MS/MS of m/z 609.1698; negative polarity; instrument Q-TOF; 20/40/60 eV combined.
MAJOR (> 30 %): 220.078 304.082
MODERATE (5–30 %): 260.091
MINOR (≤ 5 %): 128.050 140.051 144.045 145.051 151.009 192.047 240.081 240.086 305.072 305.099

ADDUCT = [2M-H]-
NEUTRAL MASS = 305.0875
FORMULA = C13H14F3NO4
FRAGMENTS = 220.078 C12H11FNO2-
SMILES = O=C(O)c1coc(C(=O)N(CC2CCC2)CC(F)(F)F)c1
